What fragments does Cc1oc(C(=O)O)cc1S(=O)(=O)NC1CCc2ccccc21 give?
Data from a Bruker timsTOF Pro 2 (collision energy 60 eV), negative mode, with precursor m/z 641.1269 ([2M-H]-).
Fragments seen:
m/z	abundance
64.969	0.03
81.034	0.03
130.066	0.22
160.007	0.24
170.098	0.02
178.034	0.04
194.028	0.06
196.044	1.00
276.070	0.48
Ion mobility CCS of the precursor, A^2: 250.0
